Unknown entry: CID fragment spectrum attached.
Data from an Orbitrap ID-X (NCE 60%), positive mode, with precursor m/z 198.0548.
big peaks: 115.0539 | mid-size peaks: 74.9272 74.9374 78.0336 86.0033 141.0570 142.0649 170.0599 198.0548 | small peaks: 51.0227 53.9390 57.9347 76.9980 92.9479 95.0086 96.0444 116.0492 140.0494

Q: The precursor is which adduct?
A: [M+H-H2O]+
Q: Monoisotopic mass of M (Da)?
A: 215.0582
Q: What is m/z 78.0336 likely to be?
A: C5H4N+
Q: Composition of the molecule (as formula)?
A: C12H9NO3
Q: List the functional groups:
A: carboxylic acid, benzene ring, pyridine
Q: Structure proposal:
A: O=C(O)c1ncccc1Oc1ccccc1
